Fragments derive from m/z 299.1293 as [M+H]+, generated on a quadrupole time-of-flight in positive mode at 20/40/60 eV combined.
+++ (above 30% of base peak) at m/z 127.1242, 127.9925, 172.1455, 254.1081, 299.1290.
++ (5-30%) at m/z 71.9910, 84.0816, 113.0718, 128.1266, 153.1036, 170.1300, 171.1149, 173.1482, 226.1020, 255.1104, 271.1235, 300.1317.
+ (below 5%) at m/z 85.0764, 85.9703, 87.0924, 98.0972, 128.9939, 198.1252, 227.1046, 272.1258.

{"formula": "C11H18N6O2S", "name": "4-(1-carbamoyl-1-methylethyl)-N-(1,2,3-thiadiazol-5-yl)piperazine-1-carboxamide", "smiles": "c1nnsc1NC(=O)N1CCN(C(C)(C)C(N)=O)CC1"}
